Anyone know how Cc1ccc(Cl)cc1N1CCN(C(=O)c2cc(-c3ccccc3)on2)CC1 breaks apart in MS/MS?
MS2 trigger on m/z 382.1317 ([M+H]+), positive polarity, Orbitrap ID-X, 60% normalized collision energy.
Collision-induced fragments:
Mass;intensity;Ion
190.0500;1.000;
105.0335;0.971;
168.0576;0.411;C9H11ClN+
116.0495;0.323;C8H6N+
133.0887;0.271;C9H11N+
339.0894;0.175;C19H16ClN2O2+
70.0287;0.170;C3H4NO+
118.0651;0.156;C8H8N+
241.0975;0.154;C14H13N2O2+
171.0555;0.138;C10H7N2O+
170.0602;0.130;
131.0730;0.119;C9H9N+
95.0491;0.114;
152.0262;0.109;C8H7ClN+
132.0808;0.107;C9H10N+
208.0764;0.096;
